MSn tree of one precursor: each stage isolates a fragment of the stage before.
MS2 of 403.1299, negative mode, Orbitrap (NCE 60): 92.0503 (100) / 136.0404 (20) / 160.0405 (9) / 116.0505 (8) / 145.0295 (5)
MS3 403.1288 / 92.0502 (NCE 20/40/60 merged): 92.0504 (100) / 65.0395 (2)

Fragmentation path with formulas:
C23H19N2O5-, minus C17H13NO5 gives C6H6N-
1. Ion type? [M-H]-
2. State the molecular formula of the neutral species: C23H20N2O5
3. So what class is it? Amino acids, peptides, and analogues
4. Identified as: bentiromide
5. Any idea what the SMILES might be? O=C(NC(Cc1ccc(O)cc1)C(=O)Nc1ccc(C(=O)O)cc1)c1ccccc1
